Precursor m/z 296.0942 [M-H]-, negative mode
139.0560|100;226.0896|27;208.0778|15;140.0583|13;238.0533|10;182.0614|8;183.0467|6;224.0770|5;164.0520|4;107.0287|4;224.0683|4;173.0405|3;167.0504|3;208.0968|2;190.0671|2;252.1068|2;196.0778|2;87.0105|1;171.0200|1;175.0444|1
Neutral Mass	297.1013
Candidate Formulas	C10H12F5N5 (+0.6 ppm), C14H16FNO5 (+0.8 ppm), C9H19N3O6S (+6.8 ppm); 34 CHNOPSFCl formulas within 10 ppm
Formula	C14H16FNO5
Fragments	226.0896 C11H13FNO3-, 208.0778 C11H11FNO2-, 139.0560 C8H8FO-
Smiles	COCc1cc(C(=O)N2CCOC(C(=O)O)C2)ccc1F
Name	4-[4-fluoro-3-(methoxymethyl)benzoyl]morpholine-2-carboxylic acid
Instrument	Bruker timsTOF Pro 2
Collision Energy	40 eV
Ccs	165.2
